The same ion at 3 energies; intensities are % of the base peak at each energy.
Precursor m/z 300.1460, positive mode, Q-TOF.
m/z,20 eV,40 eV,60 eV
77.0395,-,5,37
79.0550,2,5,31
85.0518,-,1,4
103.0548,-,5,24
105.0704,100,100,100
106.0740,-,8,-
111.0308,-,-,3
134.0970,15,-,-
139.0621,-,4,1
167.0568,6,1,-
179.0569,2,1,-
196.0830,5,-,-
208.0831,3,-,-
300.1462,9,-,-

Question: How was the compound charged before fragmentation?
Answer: [M+H]+
Question: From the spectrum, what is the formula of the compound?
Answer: C15H17N5O2
Question: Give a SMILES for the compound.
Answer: Cc1ccc(CN2CC(C(=O)Nc3nnc[nH]3)CC2=O)cc1
